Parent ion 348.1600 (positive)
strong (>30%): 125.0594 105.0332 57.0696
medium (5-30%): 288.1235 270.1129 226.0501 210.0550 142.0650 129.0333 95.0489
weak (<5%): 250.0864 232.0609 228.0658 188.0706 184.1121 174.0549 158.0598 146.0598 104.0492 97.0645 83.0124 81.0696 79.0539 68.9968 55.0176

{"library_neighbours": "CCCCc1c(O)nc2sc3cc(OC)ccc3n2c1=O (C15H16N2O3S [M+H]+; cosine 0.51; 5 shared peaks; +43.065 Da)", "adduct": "[M+H]+", "formula": "C22H21NO3", "fragments": "270.1129 C16H16NO3+, 250.0864 C16H12NO2+, 226.0501 C13H8NO3+, 210.0550 C13H8NO2+, 184.1121 C13H14N+, 142.0650 C10H8N+, 105.0332 C7H5O+, 57.0696 C4H9+", "neutral_losses": "C6H6 (benzene) to 270.1129", "smiles": "CCCCc1c(O)[nH]c(-c2ccccc2)c(C(=O)c2ccccc2)c1=O", "instrument": "Orbitrap ID-X", "collision_energy": "NCE 60"}
